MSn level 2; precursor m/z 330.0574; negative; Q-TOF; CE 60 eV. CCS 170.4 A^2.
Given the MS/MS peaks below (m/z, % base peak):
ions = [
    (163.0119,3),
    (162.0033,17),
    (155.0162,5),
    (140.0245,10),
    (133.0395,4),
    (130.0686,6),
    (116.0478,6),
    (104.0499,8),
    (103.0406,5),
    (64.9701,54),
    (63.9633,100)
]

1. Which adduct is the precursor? [M-H]-
2. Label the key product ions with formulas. 163.0119 C8H5NOS-; 162.0033 C8H4NOS-; 104.0499 C7H6N-; 64.9701 HO2S-; 63.9633 O2S-
3. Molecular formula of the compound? C14H18ClNO4S
4. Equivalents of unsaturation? 6
5. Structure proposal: Cc1ccc(Cl)c(S(=O)(=O)N2CCCCC2CC(=O)O)c1
6. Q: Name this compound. 2-[1-(2-chloro-5-methylbenzenesulfonyl)piperidin-2-yl]acetic acid
